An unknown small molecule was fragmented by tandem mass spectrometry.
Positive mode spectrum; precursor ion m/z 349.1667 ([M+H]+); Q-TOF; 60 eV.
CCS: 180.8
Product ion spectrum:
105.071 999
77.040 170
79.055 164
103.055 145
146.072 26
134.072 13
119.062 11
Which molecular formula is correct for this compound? C20H20N4O2
What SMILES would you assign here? Cc1ccc(CN2C(=O)CCC2C(=O)Nc2cccc3cn[nH]c23)cc1
Proper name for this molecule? N-(1H-indazol-7-yl)-1-[(4-methylphenyl)methyl]-5-oxopyrrolidine-2-carboxamide
